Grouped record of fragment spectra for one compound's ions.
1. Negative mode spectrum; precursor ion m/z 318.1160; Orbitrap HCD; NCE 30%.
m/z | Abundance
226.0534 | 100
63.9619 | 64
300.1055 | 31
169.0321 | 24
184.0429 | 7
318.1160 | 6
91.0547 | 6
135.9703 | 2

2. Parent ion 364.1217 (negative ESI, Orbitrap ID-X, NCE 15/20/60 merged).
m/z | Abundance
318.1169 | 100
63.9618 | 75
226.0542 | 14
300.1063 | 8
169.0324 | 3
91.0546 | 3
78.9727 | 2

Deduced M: 319.1233 from 318.1160 as [M-H]-; 319.1235 from 364.1217 as [M+HCOO]-.
1. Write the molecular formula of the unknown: C17H21NO3S
2. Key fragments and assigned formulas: from the [M-H]- precursor, 300.1055 C17H18NO2S-, 226.0534 C10H12NO3S-, 184.0429 C8H10NO2S-, 169.0321 C8H9O2S-, 63.9619 O2S-
3. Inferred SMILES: Cc1cccc(CS(=O)(=O)NCC(O)Cc2ccccc2)c1
